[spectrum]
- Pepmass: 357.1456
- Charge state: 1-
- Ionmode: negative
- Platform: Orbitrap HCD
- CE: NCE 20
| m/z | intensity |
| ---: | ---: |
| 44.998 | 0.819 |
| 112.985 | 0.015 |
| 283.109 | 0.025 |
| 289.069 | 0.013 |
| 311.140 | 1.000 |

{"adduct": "[M+HCOO]-", "candidate_formulas": "C18H20N2O3 (0.0 ppm), C12H26Cl2N4O (-3.1 ppm), C12H21N6O2P (+3.3 ppm), C13H29ClN2S2 (+4.3 ppm); 18 CHNOPSFCl formulas within 5 ppm", "formula": "C18H20N2O3", "fragments": "311.140 C18H19N2O3-", "smiles": "CC(=O)Nc1ccc(C2(C(=O)NCc3ccco3)CCC2)cc1", "name": "1-(4-ACETAMIDOPHENYL)-N-[(FURAN-2-YL)METHYL]CYCLOBUTANE-1-CARBOXAMIDE"}
